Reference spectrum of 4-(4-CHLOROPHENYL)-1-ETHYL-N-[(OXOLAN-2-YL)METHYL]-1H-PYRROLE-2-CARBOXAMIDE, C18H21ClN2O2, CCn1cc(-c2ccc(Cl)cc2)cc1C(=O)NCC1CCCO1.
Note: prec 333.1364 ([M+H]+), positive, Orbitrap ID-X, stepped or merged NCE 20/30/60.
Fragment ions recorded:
333.136=9 C18H22ClN2O2+
232.052=100 C13H11ClNO+
214.042=2 C13H9ClN+
206.073=5 C12H13ClN+
204.058=11 C12H11ClN+
204.022=5 C11H7ClNO+
177.047=3
176.026=5 C10H7ClN+
169.089=13 C12H11N+
168.081=4 C12H10N+
149.015=2
142.078=3
